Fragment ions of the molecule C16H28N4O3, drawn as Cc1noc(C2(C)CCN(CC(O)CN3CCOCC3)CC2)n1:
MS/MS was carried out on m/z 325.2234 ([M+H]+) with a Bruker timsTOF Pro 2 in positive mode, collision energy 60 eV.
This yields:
[69.0453, 22],
[70.0656, 7],
[72.0811, 3],
[83.0243, 4],
[95.0733, 2],
[100.0761, 100],
[108.0812, 2],
[110.0968, 28],
[137.1078, 3],
[144.1023, 19],
[194.1291, 19],
[238.1560, 3]
Collision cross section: 178.9
